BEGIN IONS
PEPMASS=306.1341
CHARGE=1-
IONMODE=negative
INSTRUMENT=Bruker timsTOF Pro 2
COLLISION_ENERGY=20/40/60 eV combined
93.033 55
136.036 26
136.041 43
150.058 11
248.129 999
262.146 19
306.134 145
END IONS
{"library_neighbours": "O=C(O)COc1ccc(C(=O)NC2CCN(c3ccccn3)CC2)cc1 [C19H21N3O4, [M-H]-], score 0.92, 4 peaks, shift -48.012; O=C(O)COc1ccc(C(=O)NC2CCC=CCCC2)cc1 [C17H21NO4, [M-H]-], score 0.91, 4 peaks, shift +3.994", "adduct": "[M-H]-", "candidate_formulas": "C16H21NO5 (-1.9 ppm), C11H22ClF4N3 (-8.0 ppm), C9H21ClF3N5O (+8.8 ppm); 26 CHNOPSFCl formulas within 10 ppm", "formula": "C16H21NO5", "smiles": "c1ccc(OCC(=O)O)cc1C(=O)NCC1CCOC1(C)C", "name": "2-(3-{[(2,2-dimethyloxolan-3-yl)methyl]carbamoyl}phenoxy)acetic acid"}
